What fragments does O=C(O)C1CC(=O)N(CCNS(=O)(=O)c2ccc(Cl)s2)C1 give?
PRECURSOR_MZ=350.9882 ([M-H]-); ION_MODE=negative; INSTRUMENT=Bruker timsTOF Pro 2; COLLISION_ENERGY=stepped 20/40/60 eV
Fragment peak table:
350.9889 -> 100 (C11H12ClN2O5S2-)
306.9984 -> 3 (C10H12ClN2O3S2-)
238.9729 -> 69 (C6H8ClN2O2S2-)
202.9960 -> 43 (C6H7N2O2S2-)
195.9298 -> 7 (C4H3ClNO2S2-)
159.9535 -> 10 (C4H2NO2S2-)
110.0248 -> 2 (C5H4NO2-)
94.9835 -> 6
80.9807 -> 20 (C4HS-)
CCS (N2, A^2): 170.7
